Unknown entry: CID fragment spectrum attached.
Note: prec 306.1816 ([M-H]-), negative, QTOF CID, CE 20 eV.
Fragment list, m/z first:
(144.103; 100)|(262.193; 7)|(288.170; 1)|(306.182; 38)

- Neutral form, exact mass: 307.1896
- What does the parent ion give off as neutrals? CO2 (carbon dioxide) to 262.193
- From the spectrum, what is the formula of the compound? C16H25N3O3
- Proposed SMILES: CC(C)(C)CN(CC(=O)O)C(=O)Cc1cnn2c1CCCC2
- Known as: 2-[N-(2,2-dimethylpropyl)-2-{4H,5H,6H,7H-pyrazolo[1,5-a]pyridin-3-yl}acetamido]acetic acid
